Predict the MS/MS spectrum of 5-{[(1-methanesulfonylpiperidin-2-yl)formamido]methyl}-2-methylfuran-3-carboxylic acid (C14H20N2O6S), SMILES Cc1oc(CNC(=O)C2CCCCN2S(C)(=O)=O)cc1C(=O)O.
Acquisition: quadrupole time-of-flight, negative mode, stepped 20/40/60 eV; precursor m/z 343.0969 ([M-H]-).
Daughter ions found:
63.964   7 O2S-; 78.987   52 CH3O2S-; 81.022   3 C4H3NO-; 108.046   3 C6H6NO-; 110.062   33 C6H8NO-; 127.087   2 C6H11N2O-; 137.024   2 C7H5O3-; 188.039   36 C7H10NO3S-; 205.065   4 C7H13N2O3S-; 221.130   6 C12H17N2O2-; 263.104   4 C13H15N2O4-; 265.119   7 C13H17N2O4-; 299.108   8 C13H19N2O4S-; 343.098   100 C14H19N2O6S-
Ion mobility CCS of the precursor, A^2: 182.6
